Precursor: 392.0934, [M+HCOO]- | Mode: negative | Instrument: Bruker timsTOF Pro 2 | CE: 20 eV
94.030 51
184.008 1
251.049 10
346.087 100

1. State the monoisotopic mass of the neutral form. 347.0940
2. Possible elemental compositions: C16H17N3O4S (+3.5 ppm), C21H17NO2S (-8.1 ppm), C20H9N7 (+9.4 ppm); 86 CHNOPSFCl formulas within 10 ppm
3. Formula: C16H17N3O4S
4. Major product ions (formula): 346.087 C16H16N3O4S-; 251.049 C11H11N2O3S-; 94.030 C5H4NO-
5. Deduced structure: NC(=O)c1cccc(S(=O)(=O)N2CCC(Oc3cccnc3)C2)c1
6. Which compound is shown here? 3-{[3-(pyridin-3-yloxy)pyrrolidin-1-yl]sulfonyl}benzamide
